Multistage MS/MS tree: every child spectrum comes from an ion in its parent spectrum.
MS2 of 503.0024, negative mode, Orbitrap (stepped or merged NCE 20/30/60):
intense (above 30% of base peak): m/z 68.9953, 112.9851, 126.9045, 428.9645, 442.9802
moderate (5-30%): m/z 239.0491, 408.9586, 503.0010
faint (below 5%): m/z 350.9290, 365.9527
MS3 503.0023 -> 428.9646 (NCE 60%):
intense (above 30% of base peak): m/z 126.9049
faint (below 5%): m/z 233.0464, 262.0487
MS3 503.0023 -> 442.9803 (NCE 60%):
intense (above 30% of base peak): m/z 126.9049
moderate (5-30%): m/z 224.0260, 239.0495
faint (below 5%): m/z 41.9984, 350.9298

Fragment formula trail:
C17H14F2IN4O4- -(FH7O3)-> C17H7FIN4O-
C17H14F2IN4O4- -(C2H4O2)-> C15H10F2IN4O2-
1. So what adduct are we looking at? [M-H]-
2. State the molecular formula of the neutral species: C17H15F2IN4O4
3. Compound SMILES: N(c1ccc(I)cc1F)c1c(F)c(=O)n(C)c2ncn(CC(O)CO)c(=O)c12
